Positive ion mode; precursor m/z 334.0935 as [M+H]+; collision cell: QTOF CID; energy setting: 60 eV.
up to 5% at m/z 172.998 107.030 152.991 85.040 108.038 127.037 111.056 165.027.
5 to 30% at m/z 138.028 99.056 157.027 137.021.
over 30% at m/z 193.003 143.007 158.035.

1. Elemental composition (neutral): C14H15ClF3N3O
2. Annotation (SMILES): O=C1NCC2CN(Cc3cc(Cl)cc(C(F)(F)F)c3)CCN12
